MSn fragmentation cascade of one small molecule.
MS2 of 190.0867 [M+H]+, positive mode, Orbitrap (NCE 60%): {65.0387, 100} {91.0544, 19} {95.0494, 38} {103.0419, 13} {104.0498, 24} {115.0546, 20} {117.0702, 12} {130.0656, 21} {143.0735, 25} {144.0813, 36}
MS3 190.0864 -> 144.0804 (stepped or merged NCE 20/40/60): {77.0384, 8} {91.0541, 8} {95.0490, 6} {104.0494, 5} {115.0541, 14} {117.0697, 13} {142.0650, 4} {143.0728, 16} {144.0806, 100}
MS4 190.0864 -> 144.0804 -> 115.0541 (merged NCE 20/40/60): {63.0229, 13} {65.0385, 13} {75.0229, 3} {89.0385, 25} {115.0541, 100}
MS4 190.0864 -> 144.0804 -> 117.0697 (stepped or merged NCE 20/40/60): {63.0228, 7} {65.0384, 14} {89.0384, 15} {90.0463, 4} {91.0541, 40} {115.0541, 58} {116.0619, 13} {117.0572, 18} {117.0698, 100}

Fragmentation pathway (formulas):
C11H12NO2+ -(CH2O2)-> C10H10N+ -(CH3N)-> C9H7+
C11H12NO2+ -(CH2O2)-> C10H10N+ -(CHN)-> C9H9+
1. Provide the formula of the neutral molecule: C11H11NO2
2. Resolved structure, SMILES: c1cc(C(=O)O)ccc1N1CC=CC1
3. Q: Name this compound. 4-(2,5-dihydro-1H-pyrrol-1-yl)benzoic acid
